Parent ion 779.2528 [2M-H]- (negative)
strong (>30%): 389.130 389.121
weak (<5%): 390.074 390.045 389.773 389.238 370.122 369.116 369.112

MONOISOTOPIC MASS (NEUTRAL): 390.1304. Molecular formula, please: C19H17F3N4O2. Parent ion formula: C38H33F6N8O4-. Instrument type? Bruker timsTOF Pro 2. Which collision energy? 40 eV. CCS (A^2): 269.3.
